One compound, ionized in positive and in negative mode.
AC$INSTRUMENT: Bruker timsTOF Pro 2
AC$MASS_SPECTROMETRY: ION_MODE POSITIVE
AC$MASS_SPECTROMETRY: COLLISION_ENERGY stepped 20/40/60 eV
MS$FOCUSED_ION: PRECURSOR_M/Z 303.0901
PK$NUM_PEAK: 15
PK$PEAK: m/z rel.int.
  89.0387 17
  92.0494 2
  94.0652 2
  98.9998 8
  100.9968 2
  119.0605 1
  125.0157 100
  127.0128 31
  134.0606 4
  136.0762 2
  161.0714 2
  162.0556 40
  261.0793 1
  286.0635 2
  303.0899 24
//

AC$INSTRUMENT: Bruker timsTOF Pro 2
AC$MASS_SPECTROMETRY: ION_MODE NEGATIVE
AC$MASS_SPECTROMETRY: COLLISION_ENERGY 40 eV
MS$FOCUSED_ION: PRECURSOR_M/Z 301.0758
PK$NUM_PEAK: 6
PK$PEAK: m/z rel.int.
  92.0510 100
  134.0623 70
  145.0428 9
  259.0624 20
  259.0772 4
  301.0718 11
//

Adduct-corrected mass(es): 302.0828 from 303.0901 as [M+H]+; 302.0831 from 301.0758 as [M-H]-.
What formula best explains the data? C16H15ClN2O2. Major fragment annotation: from the [M+H]+ precursor, 162.0556 C9H8NO2+; 134.0606 C8H8NO+; 125.0157 C7H6Cl+; 89.0387 C7H5+. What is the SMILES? N(Cc1cccc(Cl)c1)C(=O)c1cccc(NC(C)=O)c1.
